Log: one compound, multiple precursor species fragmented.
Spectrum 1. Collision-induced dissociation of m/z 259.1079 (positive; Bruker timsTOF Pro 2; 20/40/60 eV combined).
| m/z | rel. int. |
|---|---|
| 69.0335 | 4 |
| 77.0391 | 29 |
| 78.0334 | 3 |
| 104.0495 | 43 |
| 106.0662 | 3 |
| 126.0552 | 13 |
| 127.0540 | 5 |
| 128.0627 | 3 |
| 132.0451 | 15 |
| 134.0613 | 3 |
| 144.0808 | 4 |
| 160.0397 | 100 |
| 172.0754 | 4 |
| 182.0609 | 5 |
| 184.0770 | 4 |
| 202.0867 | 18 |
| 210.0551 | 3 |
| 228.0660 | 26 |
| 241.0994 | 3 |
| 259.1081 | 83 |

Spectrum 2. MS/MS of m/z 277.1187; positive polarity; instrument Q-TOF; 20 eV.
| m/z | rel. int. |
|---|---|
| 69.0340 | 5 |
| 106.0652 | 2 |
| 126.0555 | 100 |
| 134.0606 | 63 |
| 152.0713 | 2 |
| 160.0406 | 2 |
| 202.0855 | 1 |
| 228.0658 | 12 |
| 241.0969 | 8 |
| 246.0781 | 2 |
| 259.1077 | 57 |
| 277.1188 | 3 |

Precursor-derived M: 276.1112 from 259.1079 as [M+H-H2O]+, 276.1114 from 277.1187 as [M+H]+.
Provide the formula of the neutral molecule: C14H16N2O4. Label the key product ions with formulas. from the [M+H]+ precursor, 259.1077 C14H15N2O3+; 241.0969 C14H13N2O2+; 228.0658 C13H10NO3+; 134.0606 C8H8NO+; 126.0555 C6H8NO2+. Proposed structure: CNC(=O)C1(C(=O)Nc2cc(C(=O)O)ccc2C)CC1.
